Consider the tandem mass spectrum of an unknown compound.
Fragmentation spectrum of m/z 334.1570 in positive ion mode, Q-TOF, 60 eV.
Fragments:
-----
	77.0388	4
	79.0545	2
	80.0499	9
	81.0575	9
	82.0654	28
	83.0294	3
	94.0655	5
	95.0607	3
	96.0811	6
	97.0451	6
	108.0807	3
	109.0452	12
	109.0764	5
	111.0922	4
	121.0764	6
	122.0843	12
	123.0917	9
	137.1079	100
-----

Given [M+H]+, one obtains M = 334.1570 - 1.0073 = 333.1497 Da.
Q: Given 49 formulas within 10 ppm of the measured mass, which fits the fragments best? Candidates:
C14H21F2N3O4 -0.9 ppm, 100%
C17H20FN3O3 +2.6 ppm, 100%
C15H22F3N3S +3.2 ppm, 100%
C15H17F2N7 -4.9 ppm, 100%
Coverage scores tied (C17H20FN3O3, C15H17F2N7); formula set to C17H20FN3O3 (+2.6 ppm, RDBE 9).
Going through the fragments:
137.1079 C8H13N2+, loss of C9H8FNO3
123.0917 C7H11N2+, loss of C10H10FNO3
122.0843 C7H10N2+, loss of C10H11FNO3
121.0764 C7H9N2+, loss of C10H12FNO3
109.0764 C6H9N2+, loss of C11H12FNO3
109.0452 C7H6F+, loss of C10H15N3O3; fluorobenzyl
97.0451 C6H6F+, loss of C11H15N3O3
94.0655 C6H8N+, loss of C11H13FN2O3
80.0499 C5H6N+, loss of C12H15FN2O3
Assign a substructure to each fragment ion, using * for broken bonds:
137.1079 *C(C)c1c(C)nn(C)c1C
109.0764 *c1c(C)nn(C)c1C
109.0452 *C(*)c1ccccc1F
97.0451 *c1ccccc1F
Record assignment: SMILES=Cc1nn(C)c(C)c1C(C)C(=O)NC(C(=O)O)c1ccccc1F; formula=C17H20FN3O3
